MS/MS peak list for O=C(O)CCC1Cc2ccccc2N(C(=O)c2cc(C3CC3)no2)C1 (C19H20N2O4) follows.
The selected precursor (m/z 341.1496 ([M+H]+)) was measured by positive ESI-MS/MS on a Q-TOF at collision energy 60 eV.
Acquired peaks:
# strong
115.0547 [C9H7+] 118.0650 [C8H8N+] 130.0655 [C9H8N+] 132.0449 [C8H6NO+] 142.0653 [C10H8N+] 143.0733 [C10H9N+] 144.0810 [C10H10N+] 168.0812 [C12H10N+]
